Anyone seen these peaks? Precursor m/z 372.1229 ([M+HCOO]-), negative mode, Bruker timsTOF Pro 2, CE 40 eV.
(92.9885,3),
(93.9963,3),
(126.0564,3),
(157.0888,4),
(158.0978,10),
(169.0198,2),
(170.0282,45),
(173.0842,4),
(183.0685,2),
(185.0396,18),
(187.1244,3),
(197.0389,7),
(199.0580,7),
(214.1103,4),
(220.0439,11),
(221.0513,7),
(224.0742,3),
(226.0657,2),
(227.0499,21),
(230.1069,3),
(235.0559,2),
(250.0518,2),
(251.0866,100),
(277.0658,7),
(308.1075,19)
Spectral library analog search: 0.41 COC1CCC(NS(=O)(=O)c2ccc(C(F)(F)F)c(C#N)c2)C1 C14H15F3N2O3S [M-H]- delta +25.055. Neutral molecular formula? C14H21N3O4S. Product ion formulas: 308.1075 C14H18N3O3S-, 277.0658 C13H13N2O3S-, 251.0866 C12H15N2O2S-, 227.0499 C9H11N2O3S-, 220.0439 C11H10NO2S-, 197.0389 C8H9N2O2S-, 170.0282 C7H8NO2S-, 158.0978 C11H12N-. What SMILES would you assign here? CNC(=O)CC1CN(c2ccc(S(=O)(=O)NC)cc2)CC1O.
